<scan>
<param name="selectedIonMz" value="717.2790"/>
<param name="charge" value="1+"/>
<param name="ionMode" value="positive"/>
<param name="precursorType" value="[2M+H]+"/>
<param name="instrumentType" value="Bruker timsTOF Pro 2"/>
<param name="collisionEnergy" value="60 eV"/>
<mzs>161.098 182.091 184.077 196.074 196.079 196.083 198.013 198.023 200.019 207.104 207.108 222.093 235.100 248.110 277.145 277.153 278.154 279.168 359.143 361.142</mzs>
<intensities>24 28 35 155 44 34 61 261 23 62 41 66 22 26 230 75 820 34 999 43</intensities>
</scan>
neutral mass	358.1351
formula	C19H22N2O3S
fragments	359.143 C19H23N2O3S+; 278.154 C19H20NO+; 198.023 C8H8NO3S+
name	4-methyl-2-[3-(propan-2-yl)-2,3-dihydro-1H-indole-1-carbonyl]benzene-1-sulfonamide
smiles	Cc1ccc(S(N)(=O)=O)c(C(=O)N2CC(C(C)C)c3ccccc32)c1
